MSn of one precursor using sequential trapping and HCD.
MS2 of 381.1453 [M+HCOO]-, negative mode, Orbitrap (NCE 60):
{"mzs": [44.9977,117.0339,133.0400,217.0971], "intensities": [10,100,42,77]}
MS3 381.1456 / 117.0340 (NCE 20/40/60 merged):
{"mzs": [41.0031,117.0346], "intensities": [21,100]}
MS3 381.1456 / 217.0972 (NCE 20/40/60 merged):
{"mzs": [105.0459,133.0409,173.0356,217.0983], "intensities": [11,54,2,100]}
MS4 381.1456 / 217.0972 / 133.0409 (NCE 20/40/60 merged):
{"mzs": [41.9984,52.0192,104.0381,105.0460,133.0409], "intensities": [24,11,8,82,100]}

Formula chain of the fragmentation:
C21H21N2O5-, minus C13H16N2O4 gives C8H5O-
C21H21N2O5-, minus C9H8O3 gives C12H13N2O2-, minus C5H8O gives C7H5N2O-
Determine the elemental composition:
C20H20N2O3
What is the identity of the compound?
N-{4-[(3-methylbutanoyl)amino]phenyl}-1-benzofuran-2-carboxamide
Structure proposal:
CC(C)CC(=O)Nc1ccc(NC(=O)c2cc3ccccc3o2)cc1
